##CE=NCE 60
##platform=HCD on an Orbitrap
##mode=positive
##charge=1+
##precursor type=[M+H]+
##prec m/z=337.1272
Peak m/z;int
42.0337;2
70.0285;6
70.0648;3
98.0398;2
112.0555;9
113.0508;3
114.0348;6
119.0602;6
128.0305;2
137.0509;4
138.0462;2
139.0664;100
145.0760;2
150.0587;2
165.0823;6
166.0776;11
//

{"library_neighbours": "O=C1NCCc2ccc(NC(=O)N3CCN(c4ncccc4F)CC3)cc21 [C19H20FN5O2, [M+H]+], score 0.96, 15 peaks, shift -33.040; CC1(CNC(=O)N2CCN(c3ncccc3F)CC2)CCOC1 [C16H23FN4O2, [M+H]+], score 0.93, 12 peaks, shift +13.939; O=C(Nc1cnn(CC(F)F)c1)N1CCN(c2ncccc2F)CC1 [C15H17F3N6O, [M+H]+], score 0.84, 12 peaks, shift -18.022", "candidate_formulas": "C16H15F3N4O (+0.4 ppm), C15H22F2O4S (-2.3 ppm), C8H19F3N6O3S (+2.3 ppm); 35 CHNOPSFCl formulas within 5 ppm", "formula": "C16H15F3N4O", "smiles": "O=C(Nc1cc(F)cc(F)c1)N1CCN(c2ncccc2F)CC1"}
